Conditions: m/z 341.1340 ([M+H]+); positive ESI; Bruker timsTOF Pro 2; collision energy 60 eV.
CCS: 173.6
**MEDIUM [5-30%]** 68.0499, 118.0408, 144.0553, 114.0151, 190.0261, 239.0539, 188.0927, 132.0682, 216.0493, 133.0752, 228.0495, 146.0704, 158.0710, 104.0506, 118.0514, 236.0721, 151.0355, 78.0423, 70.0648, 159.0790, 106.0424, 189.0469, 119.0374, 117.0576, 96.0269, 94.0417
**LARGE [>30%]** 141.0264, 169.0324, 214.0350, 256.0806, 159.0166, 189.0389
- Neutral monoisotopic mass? 340.1259
- Fragment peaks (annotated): 256.0806 C10H9F3N5+, 214.0350 C7H3F3N5+, 189.0389 C6H4F3N4+, 169.0324 C6H3F2N4+, 68.0499 C4H6N+
- Annotate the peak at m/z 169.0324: C6H3F2N4+
- Are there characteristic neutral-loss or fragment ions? 70.0648 = pyrrolinium (proline/pyrrolidine immonium)
- Formula: C14H15F3N6O
- Any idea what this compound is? N-cyclopropyl-1-[3-(trifluoromethyl)-[1,2,4]triazolo[4,3-b]pyridazin-6-yl]pyrrolidine-2-carboxamide
- Annotated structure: O=C(NC1CC1)C1CCCN1c1ccc2nnc(C(F)(F)F)n2n1
